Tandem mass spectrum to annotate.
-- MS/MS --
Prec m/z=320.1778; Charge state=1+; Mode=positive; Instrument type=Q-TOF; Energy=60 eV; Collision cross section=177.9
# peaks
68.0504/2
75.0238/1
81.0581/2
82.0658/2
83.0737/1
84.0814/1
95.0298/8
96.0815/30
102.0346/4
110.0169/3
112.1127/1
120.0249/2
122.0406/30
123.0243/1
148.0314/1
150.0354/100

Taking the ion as [M+H]+, the neutral mass is 320.1778 - 1.0073 = 319.1705 Da.
The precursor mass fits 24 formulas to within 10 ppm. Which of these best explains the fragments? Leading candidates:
C10H22FN9S +0.7 ppm, 95%
C17H22FN3O2 +2.9 ppm, 100%
C12H23ClFN7 +5.6 ppm, 79%
C20H21N3O +6.5 ppm, 79%
C22H22FN -9.7 ppm, 100%
Fragments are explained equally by C17H22FN3O2 and C22H22FN; identified formula C17H22FN3O2 (+2.9 ppm, RDBE 8).
Fragment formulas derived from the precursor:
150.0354 C8H5FNO+, loss of C9H18N2O
122.0406 C7H5FN+, loss of C10H18N2O2
96.0815 C6H10N+, loss of C11H13FN2O2
Matched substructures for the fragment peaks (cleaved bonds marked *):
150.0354 *Cc1nc2ccc(F)cc2o1
Verdict: CCNC(=O)CC1CCCCN1Cc1nc2ccc(F)cc2o1 (formula C17H22FN3O2).
